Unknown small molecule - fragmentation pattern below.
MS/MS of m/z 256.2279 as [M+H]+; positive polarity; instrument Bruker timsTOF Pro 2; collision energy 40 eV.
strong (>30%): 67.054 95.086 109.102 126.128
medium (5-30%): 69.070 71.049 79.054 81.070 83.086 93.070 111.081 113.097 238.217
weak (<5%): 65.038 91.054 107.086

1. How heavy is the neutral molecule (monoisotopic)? 255.2198
2. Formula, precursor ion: C15H30NO2+
3. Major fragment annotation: 109.102 C8H13+; 95.086 C7H11+; 67.054 C5H7+
4. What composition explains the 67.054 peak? C5H7+
5. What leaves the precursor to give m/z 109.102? C7H17NO2
6. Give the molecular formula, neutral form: C15H29NO2
7. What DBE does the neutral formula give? 2
8. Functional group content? alcohol, secondary amine
9. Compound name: 4-methyl-1-({[1-(oxan-4-yl)ethyl]amino}methyl)cyclohexan-1-ol
10. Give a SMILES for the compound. CC1CCC(O)(CNC(C)C2CCOCC2)CC1
